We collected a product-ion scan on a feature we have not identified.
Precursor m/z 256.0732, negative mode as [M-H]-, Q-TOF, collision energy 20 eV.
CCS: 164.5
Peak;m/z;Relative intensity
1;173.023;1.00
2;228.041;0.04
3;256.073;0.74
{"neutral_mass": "257.0800", "fragments": "228.041 C11H6N3O3-", "neutral_losses": "C2H4 (ethylene) to 228.041", "formula": "C13H11N3O3", "rdbe": "10", "groups": "benzene ring", "smiles": "O=c1[nH]c2cc(-c3noc(C4CCC4)n3)ccc2o1"}
